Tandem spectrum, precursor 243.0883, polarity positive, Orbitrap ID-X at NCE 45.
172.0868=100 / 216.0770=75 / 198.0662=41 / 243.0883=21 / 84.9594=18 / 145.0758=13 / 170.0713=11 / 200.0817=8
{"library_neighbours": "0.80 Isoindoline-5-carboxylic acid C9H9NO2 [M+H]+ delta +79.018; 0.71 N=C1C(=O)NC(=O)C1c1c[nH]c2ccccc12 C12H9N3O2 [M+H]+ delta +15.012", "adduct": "[M+H]+", "formula": "C12H10N4O2", "smiles": "Cc1cc2nc3c(=O)[nH]c(=O)nc-3[nH]c2cc1C", "name": "isolumichrome"}
